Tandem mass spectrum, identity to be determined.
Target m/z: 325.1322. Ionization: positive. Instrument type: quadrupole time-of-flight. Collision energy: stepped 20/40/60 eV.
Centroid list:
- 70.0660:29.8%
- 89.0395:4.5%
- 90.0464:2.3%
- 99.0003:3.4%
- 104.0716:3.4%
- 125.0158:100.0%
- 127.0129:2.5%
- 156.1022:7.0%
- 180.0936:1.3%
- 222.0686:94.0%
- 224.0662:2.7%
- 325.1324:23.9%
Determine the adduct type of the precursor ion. [M+H]+
Elemental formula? C16H21ClN2O3
Canonical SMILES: CCN(CC(=O)O)C1CC(NC(=O)Cc2ccccc2Cl)C1
